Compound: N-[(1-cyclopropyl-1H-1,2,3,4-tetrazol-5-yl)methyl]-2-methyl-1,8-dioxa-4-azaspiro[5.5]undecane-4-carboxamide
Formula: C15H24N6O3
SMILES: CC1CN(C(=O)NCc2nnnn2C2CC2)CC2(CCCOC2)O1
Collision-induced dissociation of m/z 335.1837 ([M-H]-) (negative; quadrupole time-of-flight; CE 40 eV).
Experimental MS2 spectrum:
81.046;999 96.081;119 99.046;520 137.055;28 164.057;37
CCS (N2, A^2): 182.6
